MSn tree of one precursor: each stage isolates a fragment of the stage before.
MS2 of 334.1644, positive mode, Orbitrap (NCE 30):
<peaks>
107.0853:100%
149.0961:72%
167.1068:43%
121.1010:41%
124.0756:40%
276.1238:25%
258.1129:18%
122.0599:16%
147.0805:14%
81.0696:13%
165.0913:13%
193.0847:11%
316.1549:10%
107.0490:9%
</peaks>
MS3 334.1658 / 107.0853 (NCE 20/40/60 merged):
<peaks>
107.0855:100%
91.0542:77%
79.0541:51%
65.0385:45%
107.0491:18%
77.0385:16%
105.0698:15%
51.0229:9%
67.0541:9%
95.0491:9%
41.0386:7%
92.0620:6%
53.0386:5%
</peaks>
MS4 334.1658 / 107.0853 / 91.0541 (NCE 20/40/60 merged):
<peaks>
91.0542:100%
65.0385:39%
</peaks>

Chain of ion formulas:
C18H24NO5+, minus C10H13NO5 gives C8H11+, minus CH4 gives C7H7+
ADDUCT	[M+H]+
FORMULA	C18H23NO5
CLASS	Benzenoids > Benzene and substituted derivatives > Anilides
SMILES	COc1ccc(NC(=O)C2CC(=O)OC23CCOC(C)(C)C3)cc1
NAME	N-(4-methoxyphenyl)-7,7-dimethyl-2-oxo-1,8-dioxaspiro[4.5]decane-4-carboxamide
